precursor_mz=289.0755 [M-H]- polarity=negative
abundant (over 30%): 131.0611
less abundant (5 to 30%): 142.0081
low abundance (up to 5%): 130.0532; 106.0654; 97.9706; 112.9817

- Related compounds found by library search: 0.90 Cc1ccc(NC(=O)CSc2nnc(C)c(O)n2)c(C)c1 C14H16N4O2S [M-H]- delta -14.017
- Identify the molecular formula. C13H14N4O2S
- Note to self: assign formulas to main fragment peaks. 142.0081 C4H4N3OS-, 106.0654 C7H8N-
- What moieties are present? amide, thioether, benzene ring
- SMILES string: Cc1cccc(NC(=O)CSc2nnc(C)c(O)n2)c1
- Which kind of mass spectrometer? Bruker timsTOF Pro 2
- Which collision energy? 60 eV
- CCS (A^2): 175.4
